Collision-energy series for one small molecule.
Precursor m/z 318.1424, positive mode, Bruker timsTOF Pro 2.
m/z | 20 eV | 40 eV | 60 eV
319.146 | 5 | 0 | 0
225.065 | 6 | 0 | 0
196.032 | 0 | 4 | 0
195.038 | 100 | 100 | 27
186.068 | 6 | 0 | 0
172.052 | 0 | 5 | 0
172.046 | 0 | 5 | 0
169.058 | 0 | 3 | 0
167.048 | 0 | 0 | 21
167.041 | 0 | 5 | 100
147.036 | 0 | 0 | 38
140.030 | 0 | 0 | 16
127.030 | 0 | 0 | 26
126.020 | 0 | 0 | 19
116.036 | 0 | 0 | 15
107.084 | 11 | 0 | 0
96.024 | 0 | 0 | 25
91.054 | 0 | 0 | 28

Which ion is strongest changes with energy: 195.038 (C9H5F2N2O+) at the low end, 167.041 (C8H5F2N2+) at the high end.
ADDUCT	[M+H-H2O]+
FORMULA	C17H19F2N3O2
SMILES	O=C(NCC1(C2(O)CCC2)CC1)c1c(C(F)F)nc2ccccn12
